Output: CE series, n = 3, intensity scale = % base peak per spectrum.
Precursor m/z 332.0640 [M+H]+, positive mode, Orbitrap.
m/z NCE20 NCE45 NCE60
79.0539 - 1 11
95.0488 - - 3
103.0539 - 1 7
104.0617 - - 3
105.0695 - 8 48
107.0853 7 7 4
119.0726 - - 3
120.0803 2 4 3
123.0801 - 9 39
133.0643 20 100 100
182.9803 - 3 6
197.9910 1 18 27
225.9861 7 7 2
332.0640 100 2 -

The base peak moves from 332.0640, C17H19BrNO+, at the lowest energy to 133.0643, C9H9O+, at the highest.
{"fragments": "197.9910 C8H9BrN+; 133.0643 C9H9O+; 105.0695 C8H9+", "formula": "C17H18BrNO", "smiles": "Cc1cc(Br)cc(C)c1NC(=O)c1cc(C)cc(C)c1"}
